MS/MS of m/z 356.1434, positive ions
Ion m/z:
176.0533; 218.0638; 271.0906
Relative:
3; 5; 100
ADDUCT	[M+H]+
CANDIDATE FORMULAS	C11H23ClFN7OS (+1.1 ppm), C19H21N3O2S (+1.9 ppm), C11H26ClN7S2 (-5.2 ppm), C11H19F6N3O3 (+8.6 ppm), C7H18F5N9S (+9.9 ppm); 73 CHNOPSFCl formulas within 10 ppm
FORMULA	C19H21N3O2S
SMILES	CN1C(=O)CCc2cc(-c3csc(CCN4CCCC4=O)n3)ccc21
INSTRUMENT	Bruker timsTOF Pro 2
COLLISION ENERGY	40 eV
CCS	189.8
